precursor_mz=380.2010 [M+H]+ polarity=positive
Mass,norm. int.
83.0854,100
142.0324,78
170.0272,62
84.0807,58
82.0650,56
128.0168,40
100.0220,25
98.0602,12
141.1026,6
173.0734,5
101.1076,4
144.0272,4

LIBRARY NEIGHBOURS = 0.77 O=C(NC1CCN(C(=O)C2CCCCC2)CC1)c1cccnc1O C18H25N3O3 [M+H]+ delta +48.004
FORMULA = C19H29N3O3S
DIAGNOSTIC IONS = 84.0807 = tetrahydropyridinium (piperidine type)
GROUPS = amide; thioether; piperidine
SMILES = Cc1nc(SCC(=O)NC2CCN(C(=O)C3CCCCC3)CC2)oc1C
NAME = N-(1-cyclohexanecarbonylpiperidin-4-yl)-2-[(4,5-dimethyl-1,3-oxazol-2-yl)sulfanyl]acetamide
INSTRUMENT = Bruker timsTOF Pro 2
COLLISION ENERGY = 60 eV
CCS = 191.6
